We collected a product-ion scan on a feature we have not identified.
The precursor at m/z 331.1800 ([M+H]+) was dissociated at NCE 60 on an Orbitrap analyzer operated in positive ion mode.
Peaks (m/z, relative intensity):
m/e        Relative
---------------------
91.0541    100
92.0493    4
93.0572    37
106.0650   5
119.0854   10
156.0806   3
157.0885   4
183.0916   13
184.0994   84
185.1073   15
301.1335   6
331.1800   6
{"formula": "C22H22N2O", "smiles": "CCC(C(=O)Nc1ccc(Cc2ccncc2)cc1)c1ccccc1"}
